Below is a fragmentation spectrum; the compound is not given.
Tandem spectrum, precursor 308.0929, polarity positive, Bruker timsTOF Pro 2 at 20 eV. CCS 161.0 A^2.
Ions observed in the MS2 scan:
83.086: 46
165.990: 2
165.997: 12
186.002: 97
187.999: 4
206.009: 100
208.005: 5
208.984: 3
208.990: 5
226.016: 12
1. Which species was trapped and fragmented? [M+H]+
2. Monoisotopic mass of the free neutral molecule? 307.0854
3. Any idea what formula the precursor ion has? C13H17F3NO2S+
4. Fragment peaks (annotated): 206.009 C7H6F2NO2S+, 186.002 C7H5FNO2S+, 83.086 C6H11+
5. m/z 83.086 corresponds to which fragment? C6H11+
6. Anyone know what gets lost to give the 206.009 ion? C6H11F
7. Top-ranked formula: C13H16F3NO2S
8. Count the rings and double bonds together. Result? 5
9. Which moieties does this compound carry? sulfonamide; benzene ring; trifluoromethyl
10. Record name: N-(cyclopentylmethyl)-2-(trifluoromethyl)benzene-1-sulfonamide
11. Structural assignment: FC(F)(F)c1ccccc1S(=O)(=O)NCC1CCCC1
